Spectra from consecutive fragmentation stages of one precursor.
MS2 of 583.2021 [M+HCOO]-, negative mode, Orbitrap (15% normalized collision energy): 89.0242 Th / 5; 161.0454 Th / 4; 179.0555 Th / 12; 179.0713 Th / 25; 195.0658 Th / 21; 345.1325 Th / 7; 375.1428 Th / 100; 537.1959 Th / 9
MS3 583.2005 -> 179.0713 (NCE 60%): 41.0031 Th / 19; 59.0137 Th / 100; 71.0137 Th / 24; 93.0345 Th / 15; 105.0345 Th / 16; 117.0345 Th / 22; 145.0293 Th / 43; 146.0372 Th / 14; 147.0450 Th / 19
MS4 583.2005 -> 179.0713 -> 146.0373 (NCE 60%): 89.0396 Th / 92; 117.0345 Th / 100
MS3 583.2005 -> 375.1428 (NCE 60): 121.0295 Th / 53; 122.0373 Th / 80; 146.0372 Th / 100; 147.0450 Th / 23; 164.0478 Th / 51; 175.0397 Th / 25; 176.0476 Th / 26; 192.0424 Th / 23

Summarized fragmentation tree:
C27H35O14- -(C17H24O11)-> C10H11O3- -(CH5O)-> C9H6O2-
C27H35O14- -(C7H12O7)-> C20H23O7-
formula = C26H34O12
smiles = COc1cc(CC2(O)COC(c3ccc(OC4OC(CO)C(O)C(O)C4O)c(OC)c3)C2CO)ccc1O
name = Olivil 4'-O-beta-D-glucopyranoside
